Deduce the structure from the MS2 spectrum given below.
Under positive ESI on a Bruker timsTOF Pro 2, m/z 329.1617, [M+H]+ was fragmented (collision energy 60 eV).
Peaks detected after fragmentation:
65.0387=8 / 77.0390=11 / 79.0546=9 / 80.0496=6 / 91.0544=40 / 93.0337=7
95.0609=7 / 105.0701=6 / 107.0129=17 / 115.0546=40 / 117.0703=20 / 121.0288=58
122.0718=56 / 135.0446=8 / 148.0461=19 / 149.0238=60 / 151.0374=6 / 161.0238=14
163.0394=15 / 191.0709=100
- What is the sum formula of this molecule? C17H20N4O3
- Give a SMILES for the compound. CC1(C)Cc2ccc(C(=O)NCCNc3ncccn3)c(O)c2O1
